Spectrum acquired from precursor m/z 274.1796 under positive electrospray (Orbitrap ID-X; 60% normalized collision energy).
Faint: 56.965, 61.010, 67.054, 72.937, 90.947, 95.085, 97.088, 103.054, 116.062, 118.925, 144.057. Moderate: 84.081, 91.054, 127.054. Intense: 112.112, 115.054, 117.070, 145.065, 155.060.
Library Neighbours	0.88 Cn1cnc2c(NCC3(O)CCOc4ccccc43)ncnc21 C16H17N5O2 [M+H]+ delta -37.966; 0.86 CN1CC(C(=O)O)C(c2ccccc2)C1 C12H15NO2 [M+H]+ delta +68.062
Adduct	[M+H]+
Formula	C17H23NO2
Fragments	145.065 C10H9O+; 117.070 C9H9+; 112.112 C7H14N+
Diagnostic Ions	91.054 = benzyl/tropylium
Rdbe	7
Smiles	CC(C)(O)C1CCCN1C(=O)C1CC1c1ccccc1
